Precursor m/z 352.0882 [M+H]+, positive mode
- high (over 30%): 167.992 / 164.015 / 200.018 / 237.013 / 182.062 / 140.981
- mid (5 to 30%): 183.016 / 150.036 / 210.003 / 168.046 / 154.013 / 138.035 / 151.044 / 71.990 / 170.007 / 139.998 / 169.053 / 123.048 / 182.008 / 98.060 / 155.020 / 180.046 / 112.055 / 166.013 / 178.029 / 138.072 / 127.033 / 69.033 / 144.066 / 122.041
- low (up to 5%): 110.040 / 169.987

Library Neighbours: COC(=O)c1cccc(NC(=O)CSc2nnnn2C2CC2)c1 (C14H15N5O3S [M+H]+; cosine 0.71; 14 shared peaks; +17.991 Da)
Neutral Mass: 351.0801
Candidate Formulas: C14H14FN5O3S (+2.2 ppm), C11H21ClF3N3S2 (-2.4 ppm), C20H15FNO2P (-4.3 ppm), C11H16Cl2FN7O (+9.1 ppm); 105 CHNOPSFCl formulas within 10 ppm
Formula: C14H14FN5O3S
Fragments: 210.003 C9H5FNO2S+; 200.018 C8H7FNO2S+; 182.062 C9H9FNO2+; 168.046 C8H7FNO2+; 164.015 C8H3FNO2+; 154.013 C7H5FNS+; 150.036 C8H5FNO+; 138.035 C7H5FNO+
Name: methyl 5-{2-[(1-cyclopropyl-1H-1,2,3,4-tetrazol-5-yl)sulfanyl]acetamido}-2-fluorobenzoate
Smiles: c1c(NC(=O)CSc2nnnn2C2CC2)ccc(F)c1C(=O)OC
Instrument: Bruker timsTOF Pro 2
Collision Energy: 40 eV
Ccs: 181.2
